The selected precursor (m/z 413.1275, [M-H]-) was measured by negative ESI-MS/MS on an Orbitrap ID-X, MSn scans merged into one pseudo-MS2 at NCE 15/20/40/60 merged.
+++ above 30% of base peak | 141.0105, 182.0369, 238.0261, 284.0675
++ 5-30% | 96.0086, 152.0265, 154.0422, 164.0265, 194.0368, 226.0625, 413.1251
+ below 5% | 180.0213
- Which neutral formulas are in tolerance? C22H23ClN2O4 (+0.3 ppm), C14H25Cl2FN6O3 (-0.4 ppm), C16H26F3N2O3PS (-1.5 ppm), C20H19FN4O5 (+2.0 ppm), C12H24ClFN8O3S (-4.1 ppm); 92 CHNOPSFCl formulas within 5 ppm
- Best-fit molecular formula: C22H23ClN2O4
- What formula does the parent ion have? C22H22ClN2O4-
- Output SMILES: CCOC(=O)C(Cc1c[nH]c2ccccc12)NC(=O)COc1ccc(Cl)c(C)c1
